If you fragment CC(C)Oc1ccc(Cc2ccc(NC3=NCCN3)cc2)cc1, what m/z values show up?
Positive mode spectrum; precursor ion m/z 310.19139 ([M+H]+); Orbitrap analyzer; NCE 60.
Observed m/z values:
strong (>30%): 44.04961 [C2H6N+] 107.04921 [C7H7O+] 161.09497 162.10280 [C9H12N3+] 175.11076 266.12921 [C16H16N3O+] 268.14487 [C16H18N3O+]
medium (5-30%): 160.08715 [C9H10N3+] 174.10290 [C10H12N3+] 212.10751 238.13437 [C15H16N3+] 239.14249 267.13697 [C16H17N3O+] 310.19194 [C19H24N3O+]
weak (<5%): 210.09174
